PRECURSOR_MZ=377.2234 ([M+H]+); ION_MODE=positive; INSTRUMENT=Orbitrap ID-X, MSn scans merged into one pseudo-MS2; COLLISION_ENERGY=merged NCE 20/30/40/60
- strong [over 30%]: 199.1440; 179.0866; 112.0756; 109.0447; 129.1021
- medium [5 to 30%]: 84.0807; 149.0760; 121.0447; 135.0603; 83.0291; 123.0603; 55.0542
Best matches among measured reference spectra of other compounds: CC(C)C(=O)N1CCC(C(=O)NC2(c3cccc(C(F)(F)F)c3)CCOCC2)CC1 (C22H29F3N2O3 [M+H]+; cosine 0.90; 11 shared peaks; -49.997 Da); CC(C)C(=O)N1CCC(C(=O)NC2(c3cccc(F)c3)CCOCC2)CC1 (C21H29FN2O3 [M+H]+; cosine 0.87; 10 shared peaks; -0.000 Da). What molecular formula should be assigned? C21H29FN2O3. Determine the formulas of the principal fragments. 199.1440 C10H19N2O2+, 179.0866 C11H12FO+, 112.0756 C6H10NO+. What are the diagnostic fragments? 109.0447 = fluorobenzyl, 84.0807 = tetrahydropyridinium (piperidine type). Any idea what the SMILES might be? CC(C)C(=O)N1CCC(C(=O)NC2(c3ccc(F)cc3)CCOCC2)CC1.
